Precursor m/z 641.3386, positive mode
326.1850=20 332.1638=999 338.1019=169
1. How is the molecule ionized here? [2M+Na]+
2. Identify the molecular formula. C17H24FNO3
3. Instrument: Bruker timsTOF Pro 2
4. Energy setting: 20/40/60 eV combined
5. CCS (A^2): 249.6
